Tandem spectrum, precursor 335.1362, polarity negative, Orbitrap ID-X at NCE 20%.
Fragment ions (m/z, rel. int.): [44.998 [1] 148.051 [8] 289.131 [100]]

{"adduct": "[M+HCOO]-", "candidate_formulas": "C14H18N4O3 (+0.4 ppm), C14H26O2S2 (+2.0 ppm), C9H21F3N4OS (-2.8 ppm), C9H19ClN8O (+3.3 ppm); 11 CHNOPSFCl formulas within 5 ppm", "formula": "C14H18N4O3", "fragments": "289.131 C14H17N4O3-, 148.051 C7H6N3O-", "neutral_losses": "CH2O2 (formic acid from the adduct) to 289.131", "groups": "amide, alcohol, tertiary amine, benzene ring, pyrrolidine, imidazole", "smiles": "O=C(CN1CCCC1CO)Nc1ccc2[nH]c(=O)[nH]c2c1"}
